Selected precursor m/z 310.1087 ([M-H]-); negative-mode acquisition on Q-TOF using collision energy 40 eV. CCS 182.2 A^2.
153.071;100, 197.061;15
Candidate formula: C18H17NO4. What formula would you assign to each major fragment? 153.071 C12H9-. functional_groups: carboxylic acid; amide; benzene ring; morpholine. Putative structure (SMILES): O=C(O)C1COCCN1C(=O)c1ccc(-c2ccccc2)cc1.
